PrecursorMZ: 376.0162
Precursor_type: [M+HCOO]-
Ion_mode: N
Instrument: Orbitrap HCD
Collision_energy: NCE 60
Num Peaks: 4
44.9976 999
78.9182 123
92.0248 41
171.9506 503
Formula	C12H10BrN7
Smiles	c1cnccc1-n1cc(CNc2ncc(Br)cn2)nn1
